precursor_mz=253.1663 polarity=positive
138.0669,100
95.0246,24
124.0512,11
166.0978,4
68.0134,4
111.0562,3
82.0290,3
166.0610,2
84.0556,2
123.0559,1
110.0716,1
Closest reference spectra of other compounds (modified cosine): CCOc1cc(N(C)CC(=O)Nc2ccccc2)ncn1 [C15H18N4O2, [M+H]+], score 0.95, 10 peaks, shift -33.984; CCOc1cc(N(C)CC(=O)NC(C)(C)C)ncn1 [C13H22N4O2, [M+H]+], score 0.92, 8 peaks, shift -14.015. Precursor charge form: [M+H]+. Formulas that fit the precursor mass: C12H20N4O2 (+1.6 ppm), C9H21FN4O3 (-3.0 ppm), C7H21ClN8 (+5.0 ppm), C10H25N2O3P (-5.0 ppm), C11H24O6 (+6.9 ppm); 6 CHNOPSFCl formulas within 10 ppm. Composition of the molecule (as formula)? C12H20N4O2. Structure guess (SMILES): CCOc1cc(N(C)CC(=O)NC(C)C)ncn1. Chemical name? 2-[(6-ethoxypyrimidin-4-yl)(methyl)amino]-N-(propan-2-yl)acetamide. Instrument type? Bruker timsTOF Pro 2. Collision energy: 40 eV. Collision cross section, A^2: 162.3.
